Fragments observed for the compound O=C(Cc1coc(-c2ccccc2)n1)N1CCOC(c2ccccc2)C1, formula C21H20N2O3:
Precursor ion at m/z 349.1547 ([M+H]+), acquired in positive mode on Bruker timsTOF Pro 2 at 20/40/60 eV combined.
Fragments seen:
s over 30%: 103.055 [C8H7+] 164.107 [C10H14NO+] 229.098 [C13H13N2O2+] 331.145 [C21H19N2O2+] 349.155 [C21H21N2O3+]. m 5 to 30%: 77.039 [C6H5+] 105.034 [C7H5O+] 130.066 [C9H8N+] 146.097 [C10H12N+] 158.061 [C10H8NO+] 219.150.
CCS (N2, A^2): 187.7
